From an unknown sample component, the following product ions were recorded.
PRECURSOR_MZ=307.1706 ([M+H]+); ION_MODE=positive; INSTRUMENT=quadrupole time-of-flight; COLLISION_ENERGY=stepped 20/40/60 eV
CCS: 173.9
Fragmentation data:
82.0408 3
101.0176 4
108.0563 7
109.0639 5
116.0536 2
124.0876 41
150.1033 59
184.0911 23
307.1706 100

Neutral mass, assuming [M+H]+: 307.1706 - 1.0073 = 306.1633 Da.
A 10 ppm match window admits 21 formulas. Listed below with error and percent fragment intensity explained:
C11H23FN6OS -1.6 ppm, 100%
C14H22N6S +2.1 ppm, 100%
C12H24FN4O2P +4.0 ppm, 98%
Result: C14H22N6S (+2.1 ppm, RDBE 7). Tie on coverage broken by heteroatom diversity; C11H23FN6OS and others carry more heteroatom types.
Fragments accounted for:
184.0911 C8H14N3S+, loss of C6H9N3
150.1033 C8H12N3+, loss of C6H11N3S
124.0876 C6H10N3+, loss of C8H13N3S
109.0639 C5H7N3+, loss of C9H16N3S
108.0563 C5H6N3+, loss of C9H17N3S
82.0408 C3H4N3+, loss of C11H19N3S
Answer: C14H22N6S, CC(Nc1nc(C(C)(C)C)ns1)c1nnc2n1CCCC2
